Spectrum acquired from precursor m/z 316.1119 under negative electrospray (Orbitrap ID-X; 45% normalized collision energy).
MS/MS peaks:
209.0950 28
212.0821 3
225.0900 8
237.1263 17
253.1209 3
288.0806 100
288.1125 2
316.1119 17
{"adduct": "[M-H]-", "candidate_formulas": "C16H19N3O2S (-2.0 ppm), C9H22ClFN5O2P (+2.6 ppm), C10H24ClN3O4S (+5.0 ppm); 24 CHNOPSFCl formulas within 5 ppm", "formula": "C16H19N3O2S", "neutral_losses": "C2H4 (ethylene) to 288.0806", "rdbe": "9", "smiles": "O=S(C)(=O)c1ccc(Nc2cc(C3CCC3)nc(C)n2)cc1"}
